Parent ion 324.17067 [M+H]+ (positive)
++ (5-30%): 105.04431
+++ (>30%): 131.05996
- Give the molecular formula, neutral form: C19H21N3O2
- Fragment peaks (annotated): 131.05996 C8H7N2+
- Substructure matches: methoxy; tertiary amine; benzene ring; pyridine; imidazole
- Compound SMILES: c12cc(OC)c(OC)cc1CN(Cc1cn3ccccc3n1)CC2
- Compound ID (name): 2-({imidazo[1,2-a]pyridin-2-yl}methyl)-6,7-dimethoxy-1,2,3,4-tetrahydroisoquinoline
- Instrument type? Orbitrap ID-X
- Energy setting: NCE 60
